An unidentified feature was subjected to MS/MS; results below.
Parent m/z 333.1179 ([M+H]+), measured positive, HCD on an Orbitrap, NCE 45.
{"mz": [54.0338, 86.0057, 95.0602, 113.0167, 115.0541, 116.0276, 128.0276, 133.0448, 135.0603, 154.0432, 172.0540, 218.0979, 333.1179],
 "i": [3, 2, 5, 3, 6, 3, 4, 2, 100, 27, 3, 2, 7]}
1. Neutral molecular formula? C16H17FN4OS
2. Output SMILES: Cc1nnc(N2CC(NC(=O)C3(c4ccc(F)cc4)CC3)C2)s1
